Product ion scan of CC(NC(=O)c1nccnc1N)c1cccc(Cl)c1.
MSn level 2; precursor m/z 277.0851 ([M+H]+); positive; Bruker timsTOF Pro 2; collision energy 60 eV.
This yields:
103.0548 100; 77.0393 66; 94.0405 38; 139.0313 9; 102.0470 7; 67.0297 2
CCS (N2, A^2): 171.8
